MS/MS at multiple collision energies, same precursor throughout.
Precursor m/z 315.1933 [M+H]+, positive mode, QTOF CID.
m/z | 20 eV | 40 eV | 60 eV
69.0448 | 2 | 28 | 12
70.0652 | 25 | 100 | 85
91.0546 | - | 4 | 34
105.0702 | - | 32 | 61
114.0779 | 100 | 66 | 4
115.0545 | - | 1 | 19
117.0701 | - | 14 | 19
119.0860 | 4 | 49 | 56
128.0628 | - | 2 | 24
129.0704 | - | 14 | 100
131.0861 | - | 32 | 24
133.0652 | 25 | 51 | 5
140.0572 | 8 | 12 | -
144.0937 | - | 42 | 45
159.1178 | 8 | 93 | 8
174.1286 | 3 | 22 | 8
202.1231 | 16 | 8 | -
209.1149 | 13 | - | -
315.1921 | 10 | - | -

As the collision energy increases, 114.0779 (C3H8N5+) gives way to 129.0704 (C10H9+) as the dominant ion.
- Which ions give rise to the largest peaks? 209.1149 C8H13N6O+, 202.1231 C13H16NO+, 174.1286 C12H16N+, 159.1178 C12H15+, 144.0937 C11H12+, 140.0572 C4H6N5O+, 131.0861 C10H11+, 129.0704 C10H9+
- Molecular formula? C16H22N6O
- Structural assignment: Cc1cccc(C)c1C1CCCN1C(=O)NCc1nnn(C)n1
